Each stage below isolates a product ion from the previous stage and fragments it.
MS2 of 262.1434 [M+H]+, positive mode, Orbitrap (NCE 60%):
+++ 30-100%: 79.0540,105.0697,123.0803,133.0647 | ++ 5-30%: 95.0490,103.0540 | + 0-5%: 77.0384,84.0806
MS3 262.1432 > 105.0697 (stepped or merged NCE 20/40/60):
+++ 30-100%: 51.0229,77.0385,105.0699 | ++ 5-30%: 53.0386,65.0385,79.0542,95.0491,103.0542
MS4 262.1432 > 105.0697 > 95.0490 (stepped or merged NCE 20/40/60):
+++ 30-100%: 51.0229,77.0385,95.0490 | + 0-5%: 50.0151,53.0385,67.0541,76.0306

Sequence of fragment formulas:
C15H20NO3+ -(C7H11NO3)-> C8H9+
Formula: C15H19NO3
Smiles: Cc1cc(C)cc(C(=O)N2CCCCC2C(=O)O)c1
Name: 1-(3,5-DIMETHYLBENZOYL)PIPERIDINE-2-CARBOXYLIC ACID
